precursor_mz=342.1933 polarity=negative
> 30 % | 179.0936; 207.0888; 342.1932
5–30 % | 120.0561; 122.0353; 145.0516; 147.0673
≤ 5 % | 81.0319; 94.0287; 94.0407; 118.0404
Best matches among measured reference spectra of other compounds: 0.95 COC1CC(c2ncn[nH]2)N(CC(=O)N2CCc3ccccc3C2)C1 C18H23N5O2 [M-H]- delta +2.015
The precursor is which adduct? [M-H]-
Determine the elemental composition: C18H25N5O2
Detected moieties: amide; methoxy; tertiary amine; benzene ring; pyrrolidine
Can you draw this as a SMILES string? COC1CC(c2ncn[nH]2)N(CC(=O)N(C)Cc2ccccc2C)C1
MS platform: Bruker timsTOF Pro 2
Collision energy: stepped 20/40/60 eV
CCS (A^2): 191.7
